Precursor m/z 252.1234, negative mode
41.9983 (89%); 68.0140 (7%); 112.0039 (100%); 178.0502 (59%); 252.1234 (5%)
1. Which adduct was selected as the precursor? [M-H]-
2. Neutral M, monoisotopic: 253.1314
3. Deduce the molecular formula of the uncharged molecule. C13H19NO4
4. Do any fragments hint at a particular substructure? 41.9983 = cyanate
5. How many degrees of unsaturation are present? 5
6. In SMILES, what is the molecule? CC(C)(C)OC(=O)NC1C2C=CC(C2)C1C(=O)O
7. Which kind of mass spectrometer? Orbitrap ID-X, MSn scans merged into one pseudo-MS2
8. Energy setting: stepped or merged NCE 15/20/40/60
